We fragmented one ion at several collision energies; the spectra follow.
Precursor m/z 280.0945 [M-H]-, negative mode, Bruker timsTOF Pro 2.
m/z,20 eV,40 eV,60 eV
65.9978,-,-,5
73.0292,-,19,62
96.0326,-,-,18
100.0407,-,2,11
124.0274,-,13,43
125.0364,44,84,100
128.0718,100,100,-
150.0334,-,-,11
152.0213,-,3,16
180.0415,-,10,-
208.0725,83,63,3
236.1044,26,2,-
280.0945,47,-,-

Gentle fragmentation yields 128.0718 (C6H10NO2-) as the main ion, while stronger fragmentation makes 125.0364 (C5H5N2O2-) the main ion.
formula	C12H15N3O5
smiles	CC(C(=O)O)N(C(=O)c1c[nH]c(=O)n(C)c1=O)C1CC1
name	2-[N-cyclopropyl-1-(3-methyl-2,4-dioxo-1,2,3,4-tetrahydropyrimidin-5-yl)formamido]propanoic acid
